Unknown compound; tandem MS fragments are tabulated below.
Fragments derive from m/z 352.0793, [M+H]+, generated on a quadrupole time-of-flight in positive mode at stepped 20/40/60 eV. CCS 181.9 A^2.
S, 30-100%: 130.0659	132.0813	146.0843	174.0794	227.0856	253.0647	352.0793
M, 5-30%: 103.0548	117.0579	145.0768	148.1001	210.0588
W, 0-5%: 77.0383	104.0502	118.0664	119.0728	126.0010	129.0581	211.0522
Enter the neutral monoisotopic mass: 351.0711
What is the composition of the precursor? C15H18N3O3S2+
Peak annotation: 227.0856 C10H15N2O2S+, 132.0813 C9H10N+, 130.0659 C9H8N+
Which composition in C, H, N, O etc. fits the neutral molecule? C15H17N3O3S2
In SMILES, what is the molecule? CS(=O)(=O)Nc1cccc2c1CCN(C(=O)Nc1ccsc1)C2
